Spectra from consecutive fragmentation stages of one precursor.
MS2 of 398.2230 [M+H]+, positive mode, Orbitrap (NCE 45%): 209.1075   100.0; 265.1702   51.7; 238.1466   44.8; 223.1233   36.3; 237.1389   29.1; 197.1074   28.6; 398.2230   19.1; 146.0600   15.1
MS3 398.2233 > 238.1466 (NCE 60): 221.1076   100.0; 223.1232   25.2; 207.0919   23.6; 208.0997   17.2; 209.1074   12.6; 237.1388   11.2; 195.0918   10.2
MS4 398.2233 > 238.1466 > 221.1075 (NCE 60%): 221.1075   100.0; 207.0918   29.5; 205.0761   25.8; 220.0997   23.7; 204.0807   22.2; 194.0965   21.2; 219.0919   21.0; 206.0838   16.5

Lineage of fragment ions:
C26H28N3O+ -(C10H10NO)-> C16H18N2+ -(CH5)-> C15H13N2+
{"formula": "C26H27N3O", "name": "STAT5-IN-2", "smiles": "[nH]1ccc2cc(OCCN3CCC(C)(C)c4cc(-c5cccnc5)ccc43)ccc12"}
